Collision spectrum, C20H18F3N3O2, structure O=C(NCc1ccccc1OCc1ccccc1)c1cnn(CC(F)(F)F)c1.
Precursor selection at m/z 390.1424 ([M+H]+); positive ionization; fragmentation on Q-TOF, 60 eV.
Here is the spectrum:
peak_mz = 91.055; I = 100; annotation = C7H7+,
peak_mz = 119.050; I = 3,
peak_mz = 141.071; I = 5,
peak_mz = 153.071; I = 3,
peak_mz = 154.078; I = 8,
peak_mz = 157.021; I = 3; annotation = C6H3F2N2O+,
peak_mz = 177.028; I = 54; annotation = C6H4F3N2O+,
peak_mz = 178.079; I = 3,
peak_mz = 179.085; I = 2; annotation = C14H11+
